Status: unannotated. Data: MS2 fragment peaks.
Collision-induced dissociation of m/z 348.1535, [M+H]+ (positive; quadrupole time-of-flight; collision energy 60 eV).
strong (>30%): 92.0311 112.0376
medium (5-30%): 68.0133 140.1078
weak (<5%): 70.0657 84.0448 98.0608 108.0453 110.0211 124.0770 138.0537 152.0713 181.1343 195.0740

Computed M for [M+H]+: 348.1535 - 1.0073 = 347.1462
Of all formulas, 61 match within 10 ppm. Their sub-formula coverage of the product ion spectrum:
C15H20F3N3O3 +1.6 ppm, 100%
C13H17N9O3 +2.3 ppm, 100%
C12H21N5O7 +6.1 ppm, 100%
Fragments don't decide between C15H20F3N3O3 and C13H17N9O3 here. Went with C15H20F3N3O3 (+1.6 ppm, RDBE 6).
Product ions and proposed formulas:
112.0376 C3H5F3N+, loss of C12H16N2O3
110.0211 C3H3F3N+, loss of C12H18N2O3
92.0311 C3H4F2N+, loss of C12H17FN2O3
84.0448 C4H6NO+, loss of C11H15F3N2O2
70.0657 C4H8N+, loss of C11H13F3N2O3; pyrrolinium (proline/pyrrolidine immonium)
68.0133 C3H2NO+, loss of C12H19F3N2O2
Substructure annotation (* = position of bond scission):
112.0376 *CN(*)CC(F)(F)F
110.0211 *CN(*)CC(F)(F)F
84.0448 *C1CCN(*)C1=O
68.0133 *c1cc(*)on1
Structure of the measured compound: 3-(butan-2-yl)-N-methyl-N-[2-oxo-1-(2,2,2-trifluoroethyl)pyrrolidin-3-yl]-1,2-oxazole-5-carboxamide, C15H20F3N3O3, CCC(C)c1cc(C(=O)N(C)C2CCN(CC(F)(F)F)C2=O)on1.
Stereochemical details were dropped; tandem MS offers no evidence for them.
